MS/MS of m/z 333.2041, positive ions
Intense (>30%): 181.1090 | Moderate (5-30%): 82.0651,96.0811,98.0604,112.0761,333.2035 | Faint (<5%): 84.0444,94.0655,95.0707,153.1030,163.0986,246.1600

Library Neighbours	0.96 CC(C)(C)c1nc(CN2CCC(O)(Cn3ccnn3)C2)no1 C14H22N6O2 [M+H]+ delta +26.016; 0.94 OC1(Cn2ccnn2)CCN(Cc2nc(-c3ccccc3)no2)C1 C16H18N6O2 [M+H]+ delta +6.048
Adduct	[M+H]+
Candidate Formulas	C16H24N6O2 (+2.3 ppm), C13H28ClF3N4 (+4.1 ppm), C13H28N6O2S (-7.9 ppm); 28 CHNOPSFCl formulas within 10 ppm
Formula	C16H24N6O2
Name	1-[(5-cyclohexyl-1,2,4-oxadiazol-3-yl)methyl]-3-[(1H-1,2,3-triazol-1-yl)methyl]pyrrolidin-3-ol
Smiles	C1CCCCC1c1nc(CN2CCC(O)(Cn3ccnn3)C2)no1
Instrument	Bruker timsTOF Pro 2
Collision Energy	stepped 20/40/60 eV
Ccs	183.5
